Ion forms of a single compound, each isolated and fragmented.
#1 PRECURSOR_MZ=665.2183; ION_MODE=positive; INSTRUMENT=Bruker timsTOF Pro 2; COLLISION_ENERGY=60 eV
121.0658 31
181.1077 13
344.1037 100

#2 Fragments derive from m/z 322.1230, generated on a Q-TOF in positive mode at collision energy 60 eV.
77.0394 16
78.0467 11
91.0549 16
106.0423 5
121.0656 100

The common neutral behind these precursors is 321.1145 from 665.2183 as [2M+Na]+; 321.1157 from 322.1230 as [M+H]+.
{"formula": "C15H19N3O3S", "fragments": "from the [2M+Na]+ precursor, 344.1037 C15H19N3NaO3S+, 121.0658 C8H9O+", "smiles": "COc1ccc(CNS(=O)(=O)c2cn3c(n2)CCCC3)cc1", "name": "N-[(4-methoxyphenyl)methyl]-5H,6H,7H,8H-imidazo[1,2-a]pyridine-2-sulfonamide"}
